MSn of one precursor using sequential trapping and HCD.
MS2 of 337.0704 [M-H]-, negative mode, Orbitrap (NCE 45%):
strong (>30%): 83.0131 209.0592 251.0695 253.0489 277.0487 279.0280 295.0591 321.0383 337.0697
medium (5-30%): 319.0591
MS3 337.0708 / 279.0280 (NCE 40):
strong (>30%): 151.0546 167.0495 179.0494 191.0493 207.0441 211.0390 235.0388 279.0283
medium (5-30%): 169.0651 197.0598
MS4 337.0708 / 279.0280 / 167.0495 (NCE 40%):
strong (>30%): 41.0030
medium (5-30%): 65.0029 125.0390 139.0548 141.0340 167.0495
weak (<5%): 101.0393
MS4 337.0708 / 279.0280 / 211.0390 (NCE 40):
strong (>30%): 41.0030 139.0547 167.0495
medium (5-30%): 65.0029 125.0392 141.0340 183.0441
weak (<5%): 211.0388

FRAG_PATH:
C19H13O6-, minus C3H6O gives C16H7O5-, minus C3O2 gives C13H7O3-
Question: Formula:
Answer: C19H14O6
Question: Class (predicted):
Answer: Neoflavonoids / Neoflavones
Question: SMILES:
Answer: CC(=O)c1c(O)c(C(C)=O)c2oc(=O)cc(-c3ccccc3)c2c1O
Question: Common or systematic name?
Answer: 6,8-diacetyl-5,7-dihydroxy-4-phenyl-2H-chromen-2-one
